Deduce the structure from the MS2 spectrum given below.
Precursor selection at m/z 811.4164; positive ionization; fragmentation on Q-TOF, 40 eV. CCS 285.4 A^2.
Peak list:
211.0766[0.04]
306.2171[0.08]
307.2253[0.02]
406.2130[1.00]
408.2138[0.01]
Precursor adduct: [2M+H]+
Monoisotopic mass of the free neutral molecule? 405.2052
Elemental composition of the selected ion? C48H55N6O6+
Which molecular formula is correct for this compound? C24H27N3O3
double_bond_equivalents: 13
Any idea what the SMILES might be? COc1ccc(C(=O)N2CCOCC2c2c(C)nn(C)c2C)cc1-c1ccccc1
